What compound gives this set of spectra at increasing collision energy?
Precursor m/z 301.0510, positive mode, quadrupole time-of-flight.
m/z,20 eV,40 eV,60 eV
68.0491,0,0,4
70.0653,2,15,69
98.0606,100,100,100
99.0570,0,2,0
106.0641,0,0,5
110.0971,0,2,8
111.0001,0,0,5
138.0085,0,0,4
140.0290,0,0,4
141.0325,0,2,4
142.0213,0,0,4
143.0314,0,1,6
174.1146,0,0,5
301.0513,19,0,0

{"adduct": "[M+H]+", "fragments": "98.0606 C5H8NO+; 70.0653 C4H8N+", "formula": "C13H14Cl2N2O2", "smiles": "Cc1c(Cl)cc(NC(=O)C2CCCC(=O)N2)cc1Cl"}
